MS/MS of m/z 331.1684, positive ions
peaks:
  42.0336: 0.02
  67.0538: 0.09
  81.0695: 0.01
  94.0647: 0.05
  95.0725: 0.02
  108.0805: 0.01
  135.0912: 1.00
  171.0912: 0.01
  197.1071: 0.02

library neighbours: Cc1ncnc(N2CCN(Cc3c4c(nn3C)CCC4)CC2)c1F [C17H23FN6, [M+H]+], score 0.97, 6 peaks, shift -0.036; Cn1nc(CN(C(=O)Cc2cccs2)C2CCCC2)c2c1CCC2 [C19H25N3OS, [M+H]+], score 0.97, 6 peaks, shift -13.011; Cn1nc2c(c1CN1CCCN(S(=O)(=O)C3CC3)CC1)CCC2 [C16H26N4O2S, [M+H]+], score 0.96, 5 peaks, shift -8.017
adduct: [M+H]+
formula: C18H23ClN4
fragments: 135.0912 C8H11N2+, 67.0538 C5H7+
smiles: c1ccc(N2CCN(Cc3c4c(nn3C)CCC4)CC2)c(Cl)c1
instrument: Orbitrap ID-X
collision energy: NCE 60%
